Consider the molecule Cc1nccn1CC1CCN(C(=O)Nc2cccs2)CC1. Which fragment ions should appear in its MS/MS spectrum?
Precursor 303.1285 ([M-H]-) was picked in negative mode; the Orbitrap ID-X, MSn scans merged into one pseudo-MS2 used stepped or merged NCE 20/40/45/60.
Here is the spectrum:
Peak m/z	41.9983	50.0035	80.9803	81.0454	95.9911	96.9990	123.9860	303.1284
int	6	18	9	43	11	23	12	100
